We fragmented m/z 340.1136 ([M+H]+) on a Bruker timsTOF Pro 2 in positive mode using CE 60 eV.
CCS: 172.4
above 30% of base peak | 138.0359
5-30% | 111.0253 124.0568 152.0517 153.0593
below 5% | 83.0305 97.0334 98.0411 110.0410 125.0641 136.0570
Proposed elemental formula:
C15H18FN3O3S
What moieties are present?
aniline nitrogen; sulfonamide; benzene ring; imidazole; aryl fluoride
2D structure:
CC(C)Cn1cnc(S(=O)(=O)N2CCOc3ccc(F)cc32)c1
